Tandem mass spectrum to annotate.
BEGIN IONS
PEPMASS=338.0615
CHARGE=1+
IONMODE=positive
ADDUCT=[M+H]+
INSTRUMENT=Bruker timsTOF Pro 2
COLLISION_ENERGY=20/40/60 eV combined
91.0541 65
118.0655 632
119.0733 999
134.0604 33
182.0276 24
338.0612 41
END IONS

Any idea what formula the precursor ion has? C16H17ClNO3S+. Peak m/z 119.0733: C8H9N+. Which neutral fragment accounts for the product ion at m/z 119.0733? C8H8ClO3S. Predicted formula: C16H16ClNO3S. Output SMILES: CCOc1ccc(Cl)cc1S(=O)(=O)N1CCc2ccccc21.
